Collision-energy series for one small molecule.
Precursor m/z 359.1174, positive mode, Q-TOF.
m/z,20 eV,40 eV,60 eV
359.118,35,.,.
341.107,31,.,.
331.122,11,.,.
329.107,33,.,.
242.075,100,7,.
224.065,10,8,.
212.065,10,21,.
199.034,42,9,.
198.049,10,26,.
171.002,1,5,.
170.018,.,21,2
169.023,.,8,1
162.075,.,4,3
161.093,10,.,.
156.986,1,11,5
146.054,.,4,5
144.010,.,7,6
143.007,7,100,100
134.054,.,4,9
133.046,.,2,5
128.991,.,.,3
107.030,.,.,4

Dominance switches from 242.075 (C12H14ClFNO+) to 143.007 (C7H5ClF+) across the collision energy range.
{"adduct": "[M+H]+", "formula": "C16H20ClFN2O4", "smiles": "COC(=O)CNC(=O)C(C)NC1CCOC1c1ccc(Cl)c(F)c1"}
